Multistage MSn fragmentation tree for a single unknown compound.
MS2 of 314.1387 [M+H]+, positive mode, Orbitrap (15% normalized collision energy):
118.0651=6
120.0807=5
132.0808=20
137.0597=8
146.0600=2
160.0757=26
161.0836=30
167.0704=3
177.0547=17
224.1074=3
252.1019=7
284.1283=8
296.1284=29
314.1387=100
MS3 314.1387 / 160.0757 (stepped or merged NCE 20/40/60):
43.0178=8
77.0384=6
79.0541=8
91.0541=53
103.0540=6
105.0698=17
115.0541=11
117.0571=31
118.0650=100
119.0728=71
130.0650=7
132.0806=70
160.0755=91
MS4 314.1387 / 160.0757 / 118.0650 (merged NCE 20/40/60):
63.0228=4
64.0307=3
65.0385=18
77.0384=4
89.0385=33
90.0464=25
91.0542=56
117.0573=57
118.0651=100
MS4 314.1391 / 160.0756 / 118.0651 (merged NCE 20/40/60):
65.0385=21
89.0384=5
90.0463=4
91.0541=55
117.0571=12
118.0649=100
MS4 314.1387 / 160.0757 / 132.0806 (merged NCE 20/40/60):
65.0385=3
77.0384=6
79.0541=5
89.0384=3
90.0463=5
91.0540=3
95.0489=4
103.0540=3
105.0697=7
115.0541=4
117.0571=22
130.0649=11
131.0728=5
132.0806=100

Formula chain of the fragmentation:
C18H20NO4+, minus C8H10O3 gives C10H10NO+, minus C2H2O gives C8H8N+
C18H20NO4+, minus C8H10O3 gives C10H10NO+, minus C2H2O gives C8H8N+
C18H20NO4+, minus C8H10O3 gives C10H10NO+, minus CO gives C9H10N+
{"formula": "C18H19NO4", "smiles": "COc1cc(CO)ccc1OCC(=O)N1CCc2ccccc21"}
